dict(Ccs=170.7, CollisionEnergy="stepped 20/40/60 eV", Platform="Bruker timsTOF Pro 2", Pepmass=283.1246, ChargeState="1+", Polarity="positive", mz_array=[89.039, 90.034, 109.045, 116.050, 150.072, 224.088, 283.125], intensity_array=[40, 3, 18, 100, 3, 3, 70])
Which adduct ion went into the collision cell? [M+H]+
Which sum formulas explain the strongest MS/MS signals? 224.088 C15H11FN+, 116.050 C8H6N+, 109.045 C7H6F+, 89.039 C7H5+
Fragment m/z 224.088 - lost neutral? C2H5NO
Substructure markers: 109.045 = fluorobenzyl
State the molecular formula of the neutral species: C17H15FN2O
Ring/double-bond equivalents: 11
Proper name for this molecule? N-[(3-cyanophenyl)methyl]-2-(4-fluorophenyl)-N-methylacetamide
What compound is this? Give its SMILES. CN(Cc1cccc(C#N)c1)C(=O)Cc1ccc(F)cc1
